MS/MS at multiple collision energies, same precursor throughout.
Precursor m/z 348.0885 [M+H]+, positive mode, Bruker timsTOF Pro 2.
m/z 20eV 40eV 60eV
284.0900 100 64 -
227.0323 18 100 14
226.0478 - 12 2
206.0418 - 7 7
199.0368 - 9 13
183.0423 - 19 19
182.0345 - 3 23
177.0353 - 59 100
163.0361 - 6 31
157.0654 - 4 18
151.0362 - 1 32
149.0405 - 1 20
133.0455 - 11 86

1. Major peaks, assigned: 284.0900 C14H13F3NO2+; 226.0478 C11H7F3NO+; 199.0368 C10H6F3O+; 183.0423 C10H6F3+; 182.0345 C10H5F3+; 163.0361 C7H6F3O+; 157.0654 C11H9O+
2. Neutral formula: C15H16F3NO3S
3. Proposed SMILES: CC(CS(C)=O)NC(=O)C1=Cc2ccccc2OC1C(F)(F)F
